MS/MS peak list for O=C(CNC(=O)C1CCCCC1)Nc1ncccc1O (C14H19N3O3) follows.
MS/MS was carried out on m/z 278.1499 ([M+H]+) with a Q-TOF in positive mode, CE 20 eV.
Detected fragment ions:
High (above 30% of base peak): 111.0556 [C5H7N2O+]
Mid (5-30%): 83.0857 [C6H11+] / 112.1124 [C7H14N+] / 140.1072 [C8H14NO+] / 168.0775 [C7H10N3O2+] / 168.1027 [C9H14NO2+] / 260.1397 [C14H18N3O2+] / 278.1507 [C14H20N3O3+]
CCS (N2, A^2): 167.8
